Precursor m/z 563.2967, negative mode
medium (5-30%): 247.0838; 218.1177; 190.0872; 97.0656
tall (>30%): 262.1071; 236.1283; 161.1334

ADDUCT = [M+HCOO]-
CANDIDATE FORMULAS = C20H46N4O9S (-0.1 ppm), C28H42N2O7 (-1.4 ppm), C26H47ClF4OS (+2.4 ppm), C25H49ClF2O4S (-4.5 ppm); 92 CHNOPSFCl formulas within 5 ppm
FORMULA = C28H42N2O7
SMILES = N1C(=O)C(C)=CCCC(OC)C(OC(N)=O)C(C)=CC(C)C(O)C(OC)CC(C)Cc2cc(O)cc1c2
MAIN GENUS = Streptomyces
INSTRUMENT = Orbitrap ID-X
COLLISION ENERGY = 60% (normalized)
